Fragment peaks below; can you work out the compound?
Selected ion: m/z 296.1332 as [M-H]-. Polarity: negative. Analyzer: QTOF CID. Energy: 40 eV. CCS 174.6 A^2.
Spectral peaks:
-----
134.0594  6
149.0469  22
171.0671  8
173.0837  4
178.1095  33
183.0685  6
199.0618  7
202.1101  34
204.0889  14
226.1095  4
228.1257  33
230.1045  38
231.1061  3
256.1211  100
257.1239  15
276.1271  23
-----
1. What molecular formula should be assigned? C13H17F2N5O
2. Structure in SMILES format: C1CN(c2ncc(NC(=O)C3CC(F)(F)C3)cn2)CCN1
3. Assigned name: 3,3-difluoro-N-[2-(piperazin-1-yl)pyrimidin-5-yl]cyclobutane-1-carboxamide
